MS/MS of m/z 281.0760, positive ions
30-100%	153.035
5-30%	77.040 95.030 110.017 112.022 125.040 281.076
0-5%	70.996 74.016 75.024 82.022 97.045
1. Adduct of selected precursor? [M+H]+
2. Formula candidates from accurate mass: C13H13FN2O2S (+2.0 ppm), C18H10F2O (-4.5 ppm), C8H16N4O3S2 (+8.4 ppm), C13H10F2N2O3 (+9.9 ppm); 43 CHNOPSFCl formulas within 10 ppm
3. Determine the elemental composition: C13H13FN2O2S
4. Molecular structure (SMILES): COc1ccc(C(=O)NCc2csc(C)n2)cc1F
5. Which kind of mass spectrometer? Bruker timsTOF Pro 2
6. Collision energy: 20/40/60 eV combined
7. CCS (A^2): 163.6
